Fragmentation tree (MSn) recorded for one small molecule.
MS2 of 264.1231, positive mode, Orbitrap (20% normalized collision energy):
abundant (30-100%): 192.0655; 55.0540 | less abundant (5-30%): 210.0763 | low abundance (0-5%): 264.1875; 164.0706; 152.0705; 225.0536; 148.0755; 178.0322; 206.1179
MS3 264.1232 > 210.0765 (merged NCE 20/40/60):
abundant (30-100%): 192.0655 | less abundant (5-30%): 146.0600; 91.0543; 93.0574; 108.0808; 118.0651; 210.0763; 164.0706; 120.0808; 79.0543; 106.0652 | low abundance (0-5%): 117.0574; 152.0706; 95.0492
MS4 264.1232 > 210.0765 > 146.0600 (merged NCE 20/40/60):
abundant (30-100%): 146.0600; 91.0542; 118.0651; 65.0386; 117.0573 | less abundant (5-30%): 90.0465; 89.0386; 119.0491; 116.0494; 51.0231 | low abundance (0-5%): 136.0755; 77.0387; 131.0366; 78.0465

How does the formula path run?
C14H18NO4+ -(C4H6)-> C10H12NO4+ -(CH4O3)-> C9H8NO+
Q: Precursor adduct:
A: [M+H]+
Q: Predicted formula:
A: C14H17NO4
Q: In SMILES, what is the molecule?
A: Cc1ccc(C(=O)O)cc1NC(=O)COCC1CC1
